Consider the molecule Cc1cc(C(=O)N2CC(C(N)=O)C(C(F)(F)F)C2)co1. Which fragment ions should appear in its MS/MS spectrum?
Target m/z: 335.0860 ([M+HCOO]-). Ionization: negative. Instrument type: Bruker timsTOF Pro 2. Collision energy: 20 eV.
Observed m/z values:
[112.021, 4](C5H3FNO-) [123.029, 3] [124.041, 29](C6H6NO2-) [229.062, 100](C12H9N2O3-) [249.067, 28](C12H10FN2O3-) [269.071, 8] [269.077, 61]
Ion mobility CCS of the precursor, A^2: 168.3
